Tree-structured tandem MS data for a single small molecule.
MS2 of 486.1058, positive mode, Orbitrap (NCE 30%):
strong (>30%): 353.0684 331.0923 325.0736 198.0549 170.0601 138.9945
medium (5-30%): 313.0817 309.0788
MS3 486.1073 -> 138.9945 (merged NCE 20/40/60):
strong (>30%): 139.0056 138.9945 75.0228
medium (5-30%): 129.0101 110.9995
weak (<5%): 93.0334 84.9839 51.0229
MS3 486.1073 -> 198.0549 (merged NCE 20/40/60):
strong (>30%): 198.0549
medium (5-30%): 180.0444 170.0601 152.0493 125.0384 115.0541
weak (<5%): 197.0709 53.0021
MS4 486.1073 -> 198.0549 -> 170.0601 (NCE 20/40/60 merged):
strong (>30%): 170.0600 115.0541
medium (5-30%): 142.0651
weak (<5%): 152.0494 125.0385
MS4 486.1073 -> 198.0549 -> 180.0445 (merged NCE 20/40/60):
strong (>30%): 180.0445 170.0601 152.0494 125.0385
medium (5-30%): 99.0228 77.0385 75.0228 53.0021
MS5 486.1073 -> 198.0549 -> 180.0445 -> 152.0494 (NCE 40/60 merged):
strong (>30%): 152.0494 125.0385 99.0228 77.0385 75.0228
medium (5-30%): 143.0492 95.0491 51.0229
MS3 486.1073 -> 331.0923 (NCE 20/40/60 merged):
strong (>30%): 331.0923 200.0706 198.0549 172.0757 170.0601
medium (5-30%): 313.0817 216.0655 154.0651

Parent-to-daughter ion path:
C23H21ClN3O7+ -(C16H17N3O6)-> C7H4ClO+
C23H21ClN3O7+ -(C11H13ClN2O5)-> C12H8NO2+ -(CO)-> C11H8NO+
C23H21ClN3O7+ -(C11H13ClN2O5)-> C12H8NO2+ -(H2O)-> C12H6NO+ -(CO)-> C11H6N+
C23H21ClN3O7+ -(C7H6ClNO)-> C16H15N2O6+
adduct	[M+H]+
formula	C23H20ClN3O7
smiles	c1(Cl)ccc(C(=O)NC(Cc2cc(=O)[nH]c3ccccc23)C(=O)NC(CC(=O)O)C(=O)O)cc1
